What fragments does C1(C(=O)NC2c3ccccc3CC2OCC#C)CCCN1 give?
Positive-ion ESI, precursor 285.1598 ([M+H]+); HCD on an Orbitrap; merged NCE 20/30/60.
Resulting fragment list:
strong (>30%): 70.0649 [C4H8N+] 115.0866 [C5H11N2O+] 128.0620 [C10H8+] 153.0698 [C12H9+]
medium (5-30%): 115.0541 [C9H7+] 117.0698 [C9H9+] 129.0698 [C10H9+] 143.0855 [C11H11+] 152.0621 [C12H8+] 171.0805 [C12H11O+] 188.1071 [C12H14NO+] 285.1600 [C17H21N2O2+]
